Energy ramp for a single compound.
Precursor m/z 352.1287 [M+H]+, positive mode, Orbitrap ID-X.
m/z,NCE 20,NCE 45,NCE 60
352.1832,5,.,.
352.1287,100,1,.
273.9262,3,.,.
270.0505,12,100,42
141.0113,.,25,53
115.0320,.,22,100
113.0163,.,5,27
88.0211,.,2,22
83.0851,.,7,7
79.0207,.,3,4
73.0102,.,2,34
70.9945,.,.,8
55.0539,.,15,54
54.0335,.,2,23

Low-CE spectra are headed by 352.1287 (C17H20F2N3OS+); high-CE spectra are headed by 115.0320 (C4H7N2S+).
{"fragments": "270.0505 C11H10F2N3OS+; 141.0113 C5H5N2OS+; 115.0320 C4H7N2S+; 113.0163 C4H5N2S+; 55.0539 C4H7+; 54.0335 C3H4N+", "formula": "C17H19F2N3OS", "smiles": "Cc1nc(NC2CCCCC2)sc1C(=O)Nc1ccc(F)cc1F"}
